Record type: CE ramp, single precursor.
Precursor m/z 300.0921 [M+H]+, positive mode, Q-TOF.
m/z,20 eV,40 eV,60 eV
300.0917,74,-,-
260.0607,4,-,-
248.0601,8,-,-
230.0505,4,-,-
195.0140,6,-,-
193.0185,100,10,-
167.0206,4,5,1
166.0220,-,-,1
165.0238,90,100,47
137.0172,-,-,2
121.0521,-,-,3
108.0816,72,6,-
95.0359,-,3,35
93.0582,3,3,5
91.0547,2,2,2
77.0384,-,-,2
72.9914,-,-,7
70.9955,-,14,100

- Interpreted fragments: 193.0185 C7H5N4OS+, 165.0238 C6H5N4S+, 108.0816 C7H10N+
- State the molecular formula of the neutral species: C14H13N5OS
- Connectivity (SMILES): C#CCN(CC#CC)C(=O)Cc1csc(-c2nnc[nH]2)n1
